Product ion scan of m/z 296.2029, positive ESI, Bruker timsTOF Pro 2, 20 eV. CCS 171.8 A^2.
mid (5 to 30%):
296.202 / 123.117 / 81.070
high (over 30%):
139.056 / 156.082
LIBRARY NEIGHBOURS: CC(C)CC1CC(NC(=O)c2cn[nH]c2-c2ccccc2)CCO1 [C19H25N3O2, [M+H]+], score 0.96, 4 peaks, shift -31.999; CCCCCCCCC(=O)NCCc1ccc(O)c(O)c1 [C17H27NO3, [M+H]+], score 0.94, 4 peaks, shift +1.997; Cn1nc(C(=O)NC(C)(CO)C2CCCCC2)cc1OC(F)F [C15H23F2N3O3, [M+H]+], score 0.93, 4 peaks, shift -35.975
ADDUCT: [M+H]+
FORMULA: C17H26FNO2
FRAGMENTS: 156.082 C8H11FNO+; 139.056 C8H8FO+; 123.117 C9H15+; 81.070 C6H9+
SMILES: COc1cccc(CNC(C)(CO)C2CCCCC2)c1F
NAME: 2-cyclohexyl-2-{[(2-fluoro-3-methoxyphenyl)methyl]amino}propan-1-ol
